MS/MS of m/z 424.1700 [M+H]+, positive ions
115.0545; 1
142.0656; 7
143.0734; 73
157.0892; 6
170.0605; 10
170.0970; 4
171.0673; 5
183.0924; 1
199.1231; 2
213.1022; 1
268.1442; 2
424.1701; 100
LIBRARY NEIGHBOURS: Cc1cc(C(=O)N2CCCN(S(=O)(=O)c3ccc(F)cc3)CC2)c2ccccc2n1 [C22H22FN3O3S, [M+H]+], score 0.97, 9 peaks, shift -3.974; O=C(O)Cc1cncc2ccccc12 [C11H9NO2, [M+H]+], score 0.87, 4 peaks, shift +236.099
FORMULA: C23H25N3O3S
FRAGMENTS: 170.0605 C11H8NO+, 143.0734 C10H9N+, 142.0656 C10H8N+
SMILES: Cc1ccc(S(=O)(=O)N2CCCN(C(=O)c3cc(C)nc4ccccc34)CC2)cc1
NAME: 2-methyl-4-[4-(4-methylbenzenesulfonyl)-1,4-diazepane-1-carbonyl]quinoline
INSTRUMENT: Bruker timsTOF Pro 2
COLLISION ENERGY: stepped 20/40/60 eV
CCS: 200.3
